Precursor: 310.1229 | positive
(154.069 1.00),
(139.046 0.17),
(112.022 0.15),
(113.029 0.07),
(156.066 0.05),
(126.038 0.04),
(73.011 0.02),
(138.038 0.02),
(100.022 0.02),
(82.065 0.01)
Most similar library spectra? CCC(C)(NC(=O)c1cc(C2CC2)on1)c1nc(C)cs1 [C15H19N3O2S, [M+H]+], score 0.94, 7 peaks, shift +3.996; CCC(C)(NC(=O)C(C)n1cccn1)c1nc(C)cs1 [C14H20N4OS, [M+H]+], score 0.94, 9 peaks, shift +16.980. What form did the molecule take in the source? [M+H]+. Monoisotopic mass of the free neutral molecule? 309.1147. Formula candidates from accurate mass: C14H19N3O3S (+2.9 ppm), C13H22Cl2FN3 (-6.0 ppm), C11H20F5NOS (-9.6 ppm); 37 CHNOPSFCl formulas within 10 ppm. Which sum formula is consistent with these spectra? C14H19N3O3S. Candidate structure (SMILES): CCOc1cc(C(=O)NC(C)(CC)c2nc(C)cs2)on1. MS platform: Bruker timsTOF Pro 2. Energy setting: 40 eV. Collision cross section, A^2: 175.3.
